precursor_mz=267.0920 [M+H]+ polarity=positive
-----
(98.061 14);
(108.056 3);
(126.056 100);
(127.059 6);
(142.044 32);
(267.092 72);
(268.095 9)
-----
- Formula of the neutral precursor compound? C11H14N4O2S
- Which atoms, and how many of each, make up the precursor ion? C11H15N4O2S+
- Fragmentation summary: 142.044 C5H8N3S+, 126.056 C6H8NO2+, 98.061 C5H8NO+
- What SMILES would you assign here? Cc1cc(N)nc(SCCN2C(=O)CCC2=O)n1
- Instrument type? Bruker timsTOF Pro 2
- Energy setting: 20/40/60 eV combined
